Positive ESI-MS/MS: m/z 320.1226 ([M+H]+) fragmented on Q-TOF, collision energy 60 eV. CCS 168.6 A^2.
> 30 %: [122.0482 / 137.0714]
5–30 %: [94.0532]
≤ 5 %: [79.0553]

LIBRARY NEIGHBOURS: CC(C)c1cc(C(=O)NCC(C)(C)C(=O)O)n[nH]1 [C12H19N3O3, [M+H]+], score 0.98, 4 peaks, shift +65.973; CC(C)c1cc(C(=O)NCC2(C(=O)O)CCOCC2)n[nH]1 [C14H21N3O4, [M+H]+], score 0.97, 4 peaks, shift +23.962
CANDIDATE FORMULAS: C16H18FN3OS (-0.4 ppm), C13H16F3N3O3 (+3.0 ppm), C9H23Cl2N5O3 (-7.7 ppm); 48 CHNOPSFCl formulas within 10 ppm
FORMULA: C13H16F3N3O3
PRECURSOR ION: C13H17F3N3O3+
RDBE: 6
SMILES: CC(C)c1cc(C(=O)N2CC(C(=O)O)C(C(F)(F)F)C2)n[nH]1
